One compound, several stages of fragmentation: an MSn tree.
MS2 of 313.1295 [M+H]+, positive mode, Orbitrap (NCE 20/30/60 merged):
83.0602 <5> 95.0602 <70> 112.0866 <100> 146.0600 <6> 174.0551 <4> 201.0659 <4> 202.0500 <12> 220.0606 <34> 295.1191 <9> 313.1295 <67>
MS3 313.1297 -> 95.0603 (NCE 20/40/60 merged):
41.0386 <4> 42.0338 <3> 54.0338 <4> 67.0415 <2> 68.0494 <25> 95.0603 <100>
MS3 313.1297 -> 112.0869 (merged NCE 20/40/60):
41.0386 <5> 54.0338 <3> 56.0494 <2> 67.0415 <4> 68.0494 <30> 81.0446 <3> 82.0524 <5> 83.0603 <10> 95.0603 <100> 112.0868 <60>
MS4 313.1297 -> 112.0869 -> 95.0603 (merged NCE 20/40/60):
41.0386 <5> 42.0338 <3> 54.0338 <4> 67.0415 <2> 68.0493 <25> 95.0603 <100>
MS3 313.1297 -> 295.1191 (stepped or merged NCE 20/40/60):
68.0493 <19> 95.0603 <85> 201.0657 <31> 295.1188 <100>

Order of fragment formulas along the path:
C16H17N4O3+ -(C11H10N2O3)-> C5H7N2+
C16H17N4O3+ -(C11H7NO3)-> C5H10N3+ -(H3N)-> C5H7N2+
C16H17N4O3+ -(H2O)-> C16H15N4O2+
- Identify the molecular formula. C16H16N4O3
- SMILES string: COc1ccc2c(=O)c(C(=O)NCCc3cnc[nH]3)c[nH]c2c1
